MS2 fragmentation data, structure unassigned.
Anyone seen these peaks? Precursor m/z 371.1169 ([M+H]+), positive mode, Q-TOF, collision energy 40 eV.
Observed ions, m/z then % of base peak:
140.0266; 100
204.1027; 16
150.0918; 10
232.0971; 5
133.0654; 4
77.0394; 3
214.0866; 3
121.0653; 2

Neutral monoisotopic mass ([M+H]+): 371.1169 - 1.0073 = 370.1096 Da
Considering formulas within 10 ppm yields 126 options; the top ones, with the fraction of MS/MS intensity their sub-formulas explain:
C18H18N4O3S -0.9 ppm, 100%
C12H17F3N4O6 -1.1 ppm, 100%
C16H12F2N8O -1.6 ppm, 100%
C20H19ClN2O3 +3.3 ppm, 100%
The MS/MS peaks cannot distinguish C20H19ClN2O3 from C18H18N4O3S. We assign C20H19ClN2O3 (+3.3 ppm error, RDBE 12).
Assign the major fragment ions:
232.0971 C13H14NO3+, loss of C7H6ClN
204.1027 C12H14NO2+, loss of C8H6ClNO
150.0918 C9H12NO+, loss of C11H8ClNO2
140.0266 C7H7ClN+, loss of C13H13NO3
133.0654 C9H9O+, loss of C11H11ClN2O2
Assign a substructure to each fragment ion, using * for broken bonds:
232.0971 *C(=O)CC(*)C(=O)N1CCc2ccc(O)cc2C1
150.0918 *N1CCc2ccc(O)cc2C1
140.0266 *CN(*)c1ccccc1Cl
133.0654 *CCc1ccc(O)cc1C*
With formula C20H19ClN2O3, the structure that explains the spectrum is O=C(C1CC(=O)N(c2ccccc2Cl)C1)N1CCc2ccc(O)cc2C1.
